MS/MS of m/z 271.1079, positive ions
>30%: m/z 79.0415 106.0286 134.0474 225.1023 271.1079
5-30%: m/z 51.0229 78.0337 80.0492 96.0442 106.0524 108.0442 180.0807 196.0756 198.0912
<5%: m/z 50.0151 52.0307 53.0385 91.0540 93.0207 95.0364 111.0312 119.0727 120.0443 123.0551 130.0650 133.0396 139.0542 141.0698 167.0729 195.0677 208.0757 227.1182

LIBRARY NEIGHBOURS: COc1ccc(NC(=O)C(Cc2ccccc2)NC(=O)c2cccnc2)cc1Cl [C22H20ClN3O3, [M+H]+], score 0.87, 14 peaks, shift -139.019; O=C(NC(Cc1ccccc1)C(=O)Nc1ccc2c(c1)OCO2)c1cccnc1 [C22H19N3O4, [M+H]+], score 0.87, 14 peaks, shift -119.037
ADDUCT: [M+H]+
CANDIDATE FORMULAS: C7H16ClFN6O2 (-0.4 ppm), C15H14N2O3 (+0.7 ppm), C12H18ClF3O (+2.9 ppm), C12H15FN2O4 (-3.6 ppm), C10H15ClN6O (+3.8 ppm); 13 CHNOPSFCl formulas within 5 ppm
FORMULA: C15H14N2O3
FRAGMENTS: 225.1023 C14H13N2O+, 106.0286 C6H4NO+, 79.0415 C5H5N+
SMILES: O=C(NC(Cc1ccccc1)C(=O)O)c1cccnc1
INSTRUMENT: Orbitrap ID-X, MSn scans merged into one pseudo-MS2
COLLISION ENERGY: NCE 20/30/40/45/60 merged
